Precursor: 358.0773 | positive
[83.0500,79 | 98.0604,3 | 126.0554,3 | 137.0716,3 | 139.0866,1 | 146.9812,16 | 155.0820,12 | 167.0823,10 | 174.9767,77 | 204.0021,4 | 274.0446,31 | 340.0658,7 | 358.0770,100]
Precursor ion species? [M+H]+
Which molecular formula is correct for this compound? C15H14ClF2N3O3
Which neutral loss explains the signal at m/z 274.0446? C3H4N2O
Calculate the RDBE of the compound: 9
Report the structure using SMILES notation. c1c(F)c(C(=O)NCC2CCOC2c2nc(C)no2)cc(F)c1Cl
Instrument: Bruker timsTOF Pro 2
Collision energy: 20/40/60 eV combined
Collision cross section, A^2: 176.0
